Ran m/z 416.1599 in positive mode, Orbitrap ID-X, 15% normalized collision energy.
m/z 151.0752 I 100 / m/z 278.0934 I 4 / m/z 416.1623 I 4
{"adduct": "[M+H]+", "candidate_formulas": "C10H24F3N5O9 (0.0 ppm), C24H21N3O4 (-1.4 ppm), C14H27FN3O8P (+1.6 ppm), C13H23F2N5O8 (+2.8 ppm), C25H17N7 (-4.6 ppm); 74 CHNOPSFCl formulas within 5 ppm", "formula": "C24H21N3O4", "precursor_ion": "C24H22N3O4+", "fragments": "278.0934 C16H12N3O2+, 151.0752 C9H11O2+", "rdbe": "16", "smiles": "COc1ccc(CNC(=O)c2nn(-c3ccccc3)c3ccccc3c2=O)c(OC)c1"}
